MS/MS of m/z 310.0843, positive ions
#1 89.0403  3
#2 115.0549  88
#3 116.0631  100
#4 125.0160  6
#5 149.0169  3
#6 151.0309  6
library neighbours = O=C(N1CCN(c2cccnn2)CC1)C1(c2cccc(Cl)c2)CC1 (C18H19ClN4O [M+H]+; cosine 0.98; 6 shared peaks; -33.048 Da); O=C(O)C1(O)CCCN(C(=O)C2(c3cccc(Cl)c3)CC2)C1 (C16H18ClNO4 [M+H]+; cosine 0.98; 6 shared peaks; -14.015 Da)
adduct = [M+H]+
formula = C15H16ClNO4
fragments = 151.0309 C9H8Cl+; 125.0160 C7H6Cl+; 116.0631 C9H8+; 115.0549 C9H7+
diagnostic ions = 125.0160 = chlorobenzyl
smiles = O=C(O)C1CN(C(=O)C2(c3ccc(Cl)cc3)CC2)CCO1
instrument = Bruker timsTOF Pro 2
collision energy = 60 eV
ccs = 167.6
